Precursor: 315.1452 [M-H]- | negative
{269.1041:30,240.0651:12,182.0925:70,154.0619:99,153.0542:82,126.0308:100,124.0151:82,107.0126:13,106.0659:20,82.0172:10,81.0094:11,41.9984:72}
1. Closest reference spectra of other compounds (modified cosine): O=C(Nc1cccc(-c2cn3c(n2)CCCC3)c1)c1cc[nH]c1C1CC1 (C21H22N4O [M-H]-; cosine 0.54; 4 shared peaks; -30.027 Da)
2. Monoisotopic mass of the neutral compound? 316.1535
3. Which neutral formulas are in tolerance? C12H25FO8 (-2.8 ppm), C16H20N4O3 (-3.4 ppm), C10H25ClN4O5 (+3.6 ppm), C8H22ClFN8O2 (-4.3 ppm); 19 CHNOPSFCl formulas within 5 ppm
4. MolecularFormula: C16H20N4O3
5. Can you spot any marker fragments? 41.9984 = cyanate
6. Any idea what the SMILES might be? c1cccc(NC(=O)Nc2cnc(OCC)nc2OCC)c1C
7. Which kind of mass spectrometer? Orbitrap ID-X, MSn scans merged into one pseudo-MS2
8. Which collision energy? merged NCE 15/20/40/60
